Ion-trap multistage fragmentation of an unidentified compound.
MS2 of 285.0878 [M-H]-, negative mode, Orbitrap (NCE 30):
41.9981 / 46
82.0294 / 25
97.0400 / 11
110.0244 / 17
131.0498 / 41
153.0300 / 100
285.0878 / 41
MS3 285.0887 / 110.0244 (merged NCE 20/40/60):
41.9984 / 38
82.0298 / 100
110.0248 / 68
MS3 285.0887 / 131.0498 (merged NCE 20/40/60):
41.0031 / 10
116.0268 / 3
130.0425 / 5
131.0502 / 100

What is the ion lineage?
C15H13N2O4-, minus C10H9NO2 gives C5H4NO2-
C15H13N2O4-, minus C6H6N2O3 gives C9H7O-
Formula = C15H14N2O4
Smiles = Cc1ccc2oc(C(=O)NC3CCC(=O)NC3=O)cc2c1
